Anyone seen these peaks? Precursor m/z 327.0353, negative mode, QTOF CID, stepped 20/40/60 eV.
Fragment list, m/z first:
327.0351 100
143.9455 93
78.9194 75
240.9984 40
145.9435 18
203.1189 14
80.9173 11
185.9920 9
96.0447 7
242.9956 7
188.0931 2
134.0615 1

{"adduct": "[M-H]-", "formula": "C13H17BrN2O3", "smiles": "CC(C)n1cc(Br)cc1C(=O)N1CCCC1C(=O)O"}
